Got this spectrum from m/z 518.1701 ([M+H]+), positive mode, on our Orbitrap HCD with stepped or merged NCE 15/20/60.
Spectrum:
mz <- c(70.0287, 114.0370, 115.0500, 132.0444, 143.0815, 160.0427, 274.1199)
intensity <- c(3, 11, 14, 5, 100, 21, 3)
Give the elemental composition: C23H27N5O7S
Ion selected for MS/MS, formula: C23H28N5O7S+
Write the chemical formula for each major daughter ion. 160.0427 C6H10NO2S+; 143.0815 C6H11N2O2+; 115.0500 C4H7N2O2+
What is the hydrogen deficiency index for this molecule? 13
Which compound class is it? Amino acids, peptides, and analogues
Give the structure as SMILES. CCN1CCN(C(=O)NC(C(=O)NC2C(=O)N3C2SC(C)(C)C3C(=O)O)c2ccccc2)C(=O)C1=O
Name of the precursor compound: piperacillin
